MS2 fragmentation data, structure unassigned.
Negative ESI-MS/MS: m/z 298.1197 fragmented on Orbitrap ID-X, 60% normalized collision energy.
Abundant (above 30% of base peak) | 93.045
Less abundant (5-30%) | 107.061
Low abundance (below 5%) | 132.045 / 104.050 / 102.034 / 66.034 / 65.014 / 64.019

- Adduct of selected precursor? [M-H]-
- Precursor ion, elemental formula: C16H16N3O3-
- Deduce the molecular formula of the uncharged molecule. C16H17N3O3
- Candidate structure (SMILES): Cc1cc(C(=O)N(CCC(=O)O)Cc2ccccc2)ncn1
